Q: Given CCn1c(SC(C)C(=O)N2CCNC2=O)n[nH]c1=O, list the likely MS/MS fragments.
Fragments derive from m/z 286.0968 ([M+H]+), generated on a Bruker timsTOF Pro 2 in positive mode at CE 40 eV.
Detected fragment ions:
mz,intensity,formula
85.040,139,C3H5N2O+
87.056,999,C3H7N2O+
88.022,72,C3H6NS+
98.060,25,C5H8NO+
99.056,392,C4H7N2O+
141.066,335,C6H9N2O2+
144.023,73,C4H6N3OS+
172.054,185,C6H10N3OS+
200.049,21,C7H10N3O2S+
CCS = 162.3
